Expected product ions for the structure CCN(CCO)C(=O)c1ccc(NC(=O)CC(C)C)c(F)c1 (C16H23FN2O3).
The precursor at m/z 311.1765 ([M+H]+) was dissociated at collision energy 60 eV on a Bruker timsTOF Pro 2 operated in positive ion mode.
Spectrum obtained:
63.0232 / 3
83.0294 / 14
90.0343 / 38
110.0408 / 91
138.0357 / 100
Collision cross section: 182.0
